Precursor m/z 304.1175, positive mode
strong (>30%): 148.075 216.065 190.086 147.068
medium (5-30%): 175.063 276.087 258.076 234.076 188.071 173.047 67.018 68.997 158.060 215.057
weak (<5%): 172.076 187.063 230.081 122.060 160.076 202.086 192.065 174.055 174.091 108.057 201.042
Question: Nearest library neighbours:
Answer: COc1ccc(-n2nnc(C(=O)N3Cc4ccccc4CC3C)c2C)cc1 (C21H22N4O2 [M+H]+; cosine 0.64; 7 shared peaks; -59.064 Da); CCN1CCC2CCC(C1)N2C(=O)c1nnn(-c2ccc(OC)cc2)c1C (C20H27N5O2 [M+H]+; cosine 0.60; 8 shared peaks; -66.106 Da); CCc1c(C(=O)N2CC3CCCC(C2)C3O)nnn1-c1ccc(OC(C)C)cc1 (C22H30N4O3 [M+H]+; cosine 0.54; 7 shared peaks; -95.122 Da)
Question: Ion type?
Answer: [M+H]+
Question: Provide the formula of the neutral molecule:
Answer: C16H17NO5
Question: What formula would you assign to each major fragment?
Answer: 276.087 C14H14NO5+, 258.076 C14H12NO4+, 234.076 C12H12NO4+, 216.065 C12H10NO3+, 190.086 C11H12NO2+
Question: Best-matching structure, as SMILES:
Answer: CCOC(=O)c1c(O)cc(=O)n(-c2ccc(OC)cc2)c1C
Question: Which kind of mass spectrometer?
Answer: Orbitrap ID-X
Question: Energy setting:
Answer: NCE 60%
